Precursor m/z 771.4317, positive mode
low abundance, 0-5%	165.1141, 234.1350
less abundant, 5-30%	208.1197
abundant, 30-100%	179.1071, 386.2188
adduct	[2M+H]+
formula	C20H27N5O3
fragments	386.2188 C20H28N5O3+; 208.1197 C9H14N5O+; 179.1071 C11H15O2+
smiles	COc1ccc(C(C)NC(=O)N2CCN(c3ncccn3)CC2)c(C)c1OC
name	N-[1-(3,4-dimethoxy-2-methylphenyl)ethyl]-4-(pyrimidin-2-yl)piperazine-1-carboxamide
instrument	Bruker timsTOF Pro 2
collision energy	20 eV
ccs	269.6
